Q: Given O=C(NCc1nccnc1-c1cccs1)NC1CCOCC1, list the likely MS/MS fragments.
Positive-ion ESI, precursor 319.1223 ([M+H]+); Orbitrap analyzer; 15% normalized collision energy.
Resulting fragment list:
strong (>30%): 192.059
medium (5-30%): 175.032 180.984 218.038 319.119
weak (<5%): 102.091 162.973
